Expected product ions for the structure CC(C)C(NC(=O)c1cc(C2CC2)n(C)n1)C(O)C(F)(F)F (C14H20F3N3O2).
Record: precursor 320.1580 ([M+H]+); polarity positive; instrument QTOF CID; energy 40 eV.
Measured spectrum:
• [80.050,82]
• [95.061,800]
• [97.046,132]
• [117.052,100] = C6H7F2+
• [121.077,116]
• [122.084,168] = C7H10N2+
• [123.092,999]
• [138.067,133]
• [149.072,370]
• [166.098,203]
• [292.127,241] = C12H17F3N3O2+
• [320.159,417] = C14H21F3N3O2+
